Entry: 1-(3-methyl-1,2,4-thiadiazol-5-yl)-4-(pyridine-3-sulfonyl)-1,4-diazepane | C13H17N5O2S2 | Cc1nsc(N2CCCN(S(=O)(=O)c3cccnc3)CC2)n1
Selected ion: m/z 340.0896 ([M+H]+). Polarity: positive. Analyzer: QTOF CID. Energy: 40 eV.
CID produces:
strong (>30%): 340.0902 [C13H18N5O2S2+] 299.0641 267.0920 197.0860 [C8H13N4S+] 143.0514 142.0440 [C5H8N3S+] 101.0174 [C3H5N2S+] 83.0736 [C5H9N+] 82.0659 [C5H8N+]
medium (5-30%): 183.0707 [C7H11N4S+] 156.0598 [C6H10N3S+] 144.0119 [C5H6NO2S+] 130.0436 [C4H8N3S+] 129.0387 124.0874 68.0506 [C4H6N+]
Ion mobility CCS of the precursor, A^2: 169.5
